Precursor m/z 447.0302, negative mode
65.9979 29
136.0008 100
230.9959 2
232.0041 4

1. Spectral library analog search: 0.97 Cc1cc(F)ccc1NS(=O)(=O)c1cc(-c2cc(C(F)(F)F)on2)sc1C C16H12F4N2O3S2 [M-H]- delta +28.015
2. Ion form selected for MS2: [M-H]-
3. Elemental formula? C17H15F3N2O5S2
4. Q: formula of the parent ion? C17H14F3N2O5S2-
5. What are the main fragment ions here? 65.9979 C3NO-
6. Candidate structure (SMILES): COc1ccc(NS(=O)(=O)c2cc(-c3cc(C(F)(F)F)on3)sc2C)cc1OC
7. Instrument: Orbitrap ID-X
8. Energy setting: NCE 60
